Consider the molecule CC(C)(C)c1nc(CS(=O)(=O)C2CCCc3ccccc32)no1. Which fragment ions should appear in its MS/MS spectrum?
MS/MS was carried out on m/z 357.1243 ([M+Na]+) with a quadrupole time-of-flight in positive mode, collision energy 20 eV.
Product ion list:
{"mz": [131.086, 163.085, 227.046, 293.163, 357.124], "relInt": [10, 100, 18, 2, 3]}
Ion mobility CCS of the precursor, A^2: 187.9
